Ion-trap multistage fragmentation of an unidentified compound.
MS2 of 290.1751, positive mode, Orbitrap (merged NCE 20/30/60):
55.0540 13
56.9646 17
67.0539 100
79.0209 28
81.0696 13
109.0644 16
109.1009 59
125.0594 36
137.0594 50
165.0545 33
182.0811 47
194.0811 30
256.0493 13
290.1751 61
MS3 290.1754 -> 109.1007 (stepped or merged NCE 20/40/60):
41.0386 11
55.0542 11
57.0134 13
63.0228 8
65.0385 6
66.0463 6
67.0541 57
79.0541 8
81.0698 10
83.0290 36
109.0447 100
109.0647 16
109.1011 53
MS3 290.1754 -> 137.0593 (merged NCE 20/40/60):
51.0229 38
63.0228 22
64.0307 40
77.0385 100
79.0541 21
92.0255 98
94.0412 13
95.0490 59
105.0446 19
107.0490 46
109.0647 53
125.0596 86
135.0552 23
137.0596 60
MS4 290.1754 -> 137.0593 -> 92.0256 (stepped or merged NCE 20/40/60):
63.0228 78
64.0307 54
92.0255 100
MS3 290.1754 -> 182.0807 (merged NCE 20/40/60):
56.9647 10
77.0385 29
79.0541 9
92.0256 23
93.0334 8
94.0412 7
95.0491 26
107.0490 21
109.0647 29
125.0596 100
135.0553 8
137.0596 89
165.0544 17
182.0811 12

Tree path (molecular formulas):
C17H24NO3+ -(C9H11NO3)-> C8H13+
C17H24NO3+ -(C9H15NO)-> C8H9O2+ -(C2H5O)-> C6H4O+
C17H24NO3+ -(C8H12)-> C9H12NO3+
Selected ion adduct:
[M+H-H2O]+
Which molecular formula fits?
C17H25NO4
Elucidated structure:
COc1cccc(OCC(=O)NCC(O)C2CCCCC2)c1
